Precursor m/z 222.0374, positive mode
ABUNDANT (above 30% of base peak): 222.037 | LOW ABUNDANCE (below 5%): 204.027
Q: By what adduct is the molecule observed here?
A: [M+H]+
Q: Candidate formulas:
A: C8H6F3NO3 (+0.7 ppm), C5H11Cl2F2N3 (+1.4 ppm), C6H11N3O2S2 (+3.9 ppm), C11H8FNOS (-4.3 ppm), C5H7F4NO4 (-4.5 ppm); 6 CHNOPSFCl formulas within 5 ppm
Q: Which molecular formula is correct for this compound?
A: C8H6F3NO3
Q: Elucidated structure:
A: O=C(O)c1cccn(CC(F)(F)F)c1=O
Q: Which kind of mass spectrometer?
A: Orbitrap ID-X
Q: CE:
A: NCE 20
